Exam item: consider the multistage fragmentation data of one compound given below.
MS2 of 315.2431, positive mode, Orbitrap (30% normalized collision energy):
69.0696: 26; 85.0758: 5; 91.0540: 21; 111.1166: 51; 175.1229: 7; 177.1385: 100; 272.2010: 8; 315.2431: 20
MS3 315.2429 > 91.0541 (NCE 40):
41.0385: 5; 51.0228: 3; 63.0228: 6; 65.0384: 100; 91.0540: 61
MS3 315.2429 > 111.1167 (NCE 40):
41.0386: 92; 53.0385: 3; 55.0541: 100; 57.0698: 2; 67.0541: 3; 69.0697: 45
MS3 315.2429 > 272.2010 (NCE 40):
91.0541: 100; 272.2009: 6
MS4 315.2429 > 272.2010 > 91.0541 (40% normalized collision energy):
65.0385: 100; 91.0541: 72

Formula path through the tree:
C20H31N2O+ -(C13H24N2O)-> C7H7+
C20H31N2O+ -(C12H16N2O)-> C8H15+
C20H31N2O+ -(C2H5N)-> C18H26NO+ -(C11H19NO)-> C7H7+
- The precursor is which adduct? [M+H]+
- Candidate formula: C20H30N2O
- In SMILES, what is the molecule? CCC1CCC(C(=O)N2CCN(Cc3ccccc3)CC2)CC1
